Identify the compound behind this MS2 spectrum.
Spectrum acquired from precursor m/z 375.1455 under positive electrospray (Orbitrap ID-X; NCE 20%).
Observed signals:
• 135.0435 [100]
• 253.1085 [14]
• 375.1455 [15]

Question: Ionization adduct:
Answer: [M+H]+
Question: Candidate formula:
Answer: C21H18N4O3
Question: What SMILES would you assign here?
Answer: Cc1ccc(-c2ccc3nn(Cc4ccc5c(c4)OCO5)c(=O)n3n2)cc1C
